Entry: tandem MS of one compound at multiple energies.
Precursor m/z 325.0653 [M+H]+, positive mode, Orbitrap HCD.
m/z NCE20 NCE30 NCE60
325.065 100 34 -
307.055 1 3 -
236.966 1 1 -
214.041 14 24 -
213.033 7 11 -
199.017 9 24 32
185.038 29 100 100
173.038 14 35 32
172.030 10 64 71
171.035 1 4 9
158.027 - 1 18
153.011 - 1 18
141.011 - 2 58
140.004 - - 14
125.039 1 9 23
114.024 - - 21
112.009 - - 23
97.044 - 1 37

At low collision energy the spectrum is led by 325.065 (C14H14FN2O4S+); at high energy, 185.038 (C7H9N2O2S+) takes over.
For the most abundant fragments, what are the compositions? 214.041 C8H10N2O3S+; 213.033 C8H9N2O3S+; 199.017 C7H7N2O3S+; 185.038 C7H9N2O2S+; 173.038 C6H9N2O2S+; 172.030 C6H8N2O2S+; 158.027 C6H8NO2S+; 153.011 C6H5N2OS+. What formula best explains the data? C14H13FN2O4S. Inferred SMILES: c1(C)nc(NC(=O)COc2ccccc2F)sc1C(=O)OC.
